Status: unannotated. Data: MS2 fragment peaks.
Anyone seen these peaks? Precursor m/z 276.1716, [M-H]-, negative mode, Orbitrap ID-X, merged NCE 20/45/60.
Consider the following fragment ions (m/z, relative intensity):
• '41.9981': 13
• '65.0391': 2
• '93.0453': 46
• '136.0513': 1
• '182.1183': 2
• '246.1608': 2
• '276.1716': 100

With [M-H]- as the ion type, we get M = 276.1716 + 1.0073 = 277.1789.
5 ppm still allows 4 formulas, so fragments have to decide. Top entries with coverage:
C15H23N3O2 -0.5 ppm, 100%
C10H24ClN7 +2.5 ppm, 7%
C8H23N9S -3.0 ppm, 72%
C12H24FN3O3 -4.7 ppm, 26%
Note: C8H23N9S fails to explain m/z 41.9981, but C15H23N3O2 accounts for it as CNO-.
C15H23N3O2 accounts for the largest share of fragment intensity and is selected (-0.5 ppm, RDBE 6).
Assign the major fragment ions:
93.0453 C5H5N2-, loss of C10H17NO2
41.9981 CNO-, loss of C14H22N2O; cyanate
Annotation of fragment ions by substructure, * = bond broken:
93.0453 *c1ccnnc1C
Identified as Cc1nnccc1C(=O)NC1(CO)CCCCCCC1 (molecular formula C15H23N3O2).
